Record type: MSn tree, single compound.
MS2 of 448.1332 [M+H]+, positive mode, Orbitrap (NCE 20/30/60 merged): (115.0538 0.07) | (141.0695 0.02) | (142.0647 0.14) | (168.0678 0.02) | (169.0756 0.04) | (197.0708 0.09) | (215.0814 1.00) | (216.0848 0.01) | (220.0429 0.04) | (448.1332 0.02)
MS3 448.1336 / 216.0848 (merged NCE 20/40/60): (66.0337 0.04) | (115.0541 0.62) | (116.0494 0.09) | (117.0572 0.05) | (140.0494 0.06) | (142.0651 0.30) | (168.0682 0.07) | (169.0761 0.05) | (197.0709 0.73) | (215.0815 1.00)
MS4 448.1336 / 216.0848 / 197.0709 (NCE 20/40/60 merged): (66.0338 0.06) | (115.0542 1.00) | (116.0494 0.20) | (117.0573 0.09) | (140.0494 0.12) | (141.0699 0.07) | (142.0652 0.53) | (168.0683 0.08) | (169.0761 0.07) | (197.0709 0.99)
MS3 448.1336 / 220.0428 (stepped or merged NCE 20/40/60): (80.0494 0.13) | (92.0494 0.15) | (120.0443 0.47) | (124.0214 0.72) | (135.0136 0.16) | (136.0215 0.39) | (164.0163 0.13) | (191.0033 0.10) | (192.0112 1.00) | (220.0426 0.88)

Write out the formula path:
C24H22N3O4S+, minus C13H12N2O2 gives C11H10NO2S+
Question: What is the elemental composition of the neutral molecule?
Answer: C24H21N3O4S
Question: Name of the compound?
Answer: METHYL 5-{1H,4H,5H-BENZO[G]INDAZOLE-3-AMIDO}-3-ETHOXY-1-BENZOTHIOPHENE-2-CARBOXYLATE
Question: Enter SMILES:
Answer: CCOc1c(C(=O)OC)sc2ccc(NC(=O)c3[nH]nc4c3CCc3ccccc3-4)cc12
